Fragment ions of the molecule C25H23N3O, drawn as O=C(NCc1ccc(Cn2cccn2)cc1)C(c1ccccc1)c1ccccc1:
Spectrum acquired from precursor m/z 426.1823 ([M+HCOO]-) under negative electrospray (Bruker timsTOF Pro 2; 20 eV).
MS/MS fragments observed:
> 30 % | 167.086
5–30 % | 312.140
≤ 5 % | 150.044
Collision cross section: 211.7
